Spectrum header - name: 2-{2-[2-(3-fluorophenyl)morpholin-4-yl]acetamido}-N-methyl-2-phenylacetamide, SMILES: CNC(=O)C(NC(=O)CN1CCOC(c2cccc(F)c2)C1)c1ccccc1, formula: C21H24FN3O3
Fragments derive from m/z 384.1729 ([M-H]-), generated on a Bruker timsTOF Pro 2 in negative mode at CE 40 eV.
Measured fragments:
175.087 / 100.0 | 137.040 / 68.6 | 109.046 / 23.5 | 104.050 / 18.0 | 189.103 / 17.7 | 226.103 / 14.2 | 176.051 / 12.9 | 95.031 / 12.8 | 150.072 / 9.3 | 203.118 / 9.1 |
164.087 / 3.9 | 297.143 / 3.5 | 160.064 / 3.2 | 132.046 / 3.0 | 132.080 / 2.6 | 136.057 / 2.4
